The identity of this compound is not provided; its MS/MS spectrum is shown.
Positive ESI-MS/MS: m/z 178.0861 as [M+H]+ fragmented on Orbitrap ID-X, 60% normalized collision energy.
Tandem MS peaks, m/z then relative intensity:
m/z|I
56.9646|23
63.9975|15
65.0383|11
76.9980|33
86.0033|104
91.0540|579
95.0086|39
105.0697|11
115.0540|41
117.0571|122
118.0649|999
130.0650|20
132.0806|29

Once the [M+H]+ adduct is accounted for, M = 178.0861 - 1.0073 = 177.0788 Da.
Exam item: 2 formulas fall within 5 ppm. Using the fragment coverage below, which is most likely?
C10H11NO2 -0.9 ppm, 89%
C5H12ClN5 +4.0 ppm, 0%
Peak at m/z 118.0649: consistent with C8H8N+ from C10H11NO2, impossible for C5H12ClN5.
Note: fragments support C10H11NO2 best. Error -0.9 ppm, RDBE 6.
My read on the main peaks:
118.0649 C8H8N+, loss of acetic acid (C2H4O2)
117.0571 C8H7N+, loss of C2H5O2
115.0540 C9H7+, loss of CH5NO2
91.0540 C7H7+, loss of C3H5NO2; benzyl/tropylium
What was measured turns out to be c1ccc2c(c1)C(CC(=O)O)CN2, i.e. C10H11NO2.
